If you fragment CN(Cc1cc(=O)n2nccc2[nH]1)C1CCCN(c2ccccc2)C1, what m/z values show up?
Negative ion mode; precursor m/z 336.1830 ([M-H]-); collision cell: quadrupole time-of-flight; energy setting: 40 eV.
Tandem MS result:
{"mz_array": [118.030,119.038,133.028,147.044,161.047,175.063,177.079,308.177,336.184],
 "intensity_array": [9,3,5,100,5,3,5,5,70],
 "ann": ["","","C6H3N3O-","C7H5N3O-","C7H5N4O-","C8H7N4O-","C8H9N4O-","","C19H22N5O-"]}
CCS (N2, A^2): 184.7
